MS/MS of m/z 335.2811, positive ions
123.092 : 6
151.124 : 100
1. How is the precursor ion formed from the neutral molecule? [M+H]+
2. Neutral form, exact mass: 334.2733
3. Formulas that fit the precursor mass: C19H34N4O (+1.7 ppm), C16H35FN4O2 (-1.7 ppm), C18H38O5 (+5.7 ppm), C12H31FN10 (+6.3 ppm), C19H39FOS (+9.7 ppm); 8 CHNOPSFCl formulas within 10 ppm
4. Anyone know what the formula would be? C19H34N4O
5. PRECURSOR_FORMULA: C19H35N4O+
6. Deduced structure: CCc1nn(C)c(CC)c1CN1CCCC(CC(C)(C)C(N)=O)C1
7. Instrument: Bruker timsTOF Pro 2
8. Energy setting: 40 eV
9. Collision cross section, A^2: 182.2
